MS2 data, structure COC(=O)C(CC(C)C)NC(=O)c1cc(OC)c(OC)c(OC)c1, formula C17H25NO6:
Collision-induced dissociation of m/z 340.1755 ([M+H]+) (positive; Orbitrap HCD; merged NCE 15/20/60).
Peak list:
BEGIN PEAKS
53.0385 = 2
79.0541 = 6 C6H7+
81.0334 = 5
81.0697 = 3 C6H9+
95.0490 = 4 C6H7O+
96.0569 = 4 C6H8O+
109.0647 = 4 C7H9O+
122.0361 = 4 C7H6O2+
124.0518 = 6 C7H8O2+
139.0753 = 7 C8H11O2+
151.0390 = 2 C8H7O3+
152.0467 = 13 C8H8O3+
167.0703 = 3 C9H11O3+
195.0652 = 100 C10H11O4+
340.1755 = 3 C17H26NO6+
END PEAKS
